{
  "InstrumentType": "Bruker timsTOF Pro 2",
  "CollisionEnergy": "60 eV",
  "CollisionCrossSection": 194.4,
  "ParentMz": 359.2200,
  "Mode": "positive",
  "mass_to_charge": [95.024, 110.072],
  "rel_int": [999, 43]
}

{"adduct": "[M+H]+", "formula": "C18H26N6O2", "fragments": "110.072 C5H8N3+, 95.024 C4H3N2O+", "smiles": "COC1CC(c2nnc3n2CCC3)N(C(=O)c2cnn(C(C)(C)C)c2)C1"}
